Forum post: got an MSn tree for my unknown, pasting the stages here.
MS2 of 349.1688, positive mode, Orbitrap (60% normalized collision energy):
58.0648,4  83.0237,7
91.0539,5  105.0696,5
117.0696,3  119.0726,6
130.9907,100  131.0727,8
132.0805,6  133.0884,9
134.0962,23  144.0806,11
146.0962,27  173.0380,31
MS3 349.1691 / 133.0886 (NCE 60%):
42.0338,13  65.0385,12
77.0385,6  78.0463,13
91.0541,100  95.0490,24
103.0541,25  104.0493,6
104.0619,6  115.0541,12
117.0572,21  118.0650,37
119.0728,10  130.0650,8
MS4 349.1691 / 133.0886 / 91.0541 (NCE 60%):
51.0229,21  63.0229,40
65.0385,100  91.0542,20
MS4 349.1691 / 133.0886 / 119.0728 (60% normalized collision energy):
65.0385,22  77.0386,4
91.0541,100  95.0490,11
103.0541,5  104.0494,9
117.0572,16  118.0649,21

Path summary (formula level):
C17H25N4O2S+, minus C8H14N3O2S gives C9H11N+, minus C2H4N gives C7H7+
C17H25N4O2S+, minus C8H14N3O2S gives C9H11N+, minus CH2 gives C8H9N+
Ionized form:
[M+H]+
Formula:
C17H24N4O2S
Suggested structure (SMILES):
CC(C)n1cc(S(=O)(=O)N2CCN(C)CC2c2ccccc2)cn1
